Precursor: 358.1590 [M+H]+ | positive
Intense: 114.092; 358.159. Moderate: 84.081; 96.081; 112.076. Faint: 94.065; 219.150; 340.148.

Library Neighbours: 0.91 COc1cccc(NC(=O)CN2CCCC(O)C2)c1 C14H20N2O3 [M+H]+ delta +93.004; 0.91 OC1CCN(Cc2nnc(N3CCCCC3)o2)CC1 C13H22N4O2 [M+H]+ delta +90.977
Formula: C19H23N3O2S
Precursor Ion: C19H24N3O2S+
Smiles: c1c(CSc2ccccn2)cccc1NC(=O)CN1CCCC(O)C1
Instrument: Bruker timsTOF Pro 2
Collision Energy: stepped 20/40/60 eV
Ccs: 183.8
